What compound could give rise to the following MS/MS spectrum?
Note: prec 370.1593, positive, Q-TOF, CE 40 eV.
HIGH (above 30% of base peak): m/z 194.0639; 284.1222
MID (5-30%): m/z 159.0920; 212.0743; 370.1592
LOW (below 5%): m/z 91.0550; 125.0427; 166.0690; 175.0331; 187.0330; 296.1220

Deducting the [M+H]+ adduct from the precursor gives 370.1593 - 1.0073 = 369.1520 Da.
Of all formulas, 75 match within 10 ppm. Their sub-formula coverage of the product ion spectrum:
C20H23N3O2S +2.5 ppm, 100%
C12H19N9O5 +3.0 ppm, 100%
C17H21F2N3O4 +5.4 ppm, 100%
Coverage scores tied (C20H23N3O2S, C12H19N9O5); formula set to C20H23N3O2S (+2.5 ppm, RDBE 11).
Fragment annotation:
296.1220 C17H18N3S+, loss of C3H6O2
284.1222 C16H18N3S+, loss of C4H6O2
194.0639 C10H12NOS+, loss of C10H12N2O
175.0331 C9H7N2S+, loss of C11H17NO2
159.0920 C10H11N2+, loss of C10H13NO2S
Explained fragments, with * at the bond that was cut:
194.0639 *C(=O)c1csc(C2CCCCC2)n1
Record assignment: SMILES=CC1CN(C(=O)c2csc(C3CCCCC3)n2)c2ccccc2NC1=O; formula=C20H23N3O2S
